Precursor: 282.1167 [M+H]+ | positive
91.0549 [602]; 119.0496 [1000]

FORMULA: C14H19NO3S
PRECURSOR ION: C14H20NO3S+
SMILES: Cc1cccc(C(=O)N2CCS(=O)(=O)C(C)(C)C2)c1
INSTRUMENT: Bruker timsTOF Pro 2
COLLISION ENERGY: 20/40/60 eV combined
CCS: 164.5
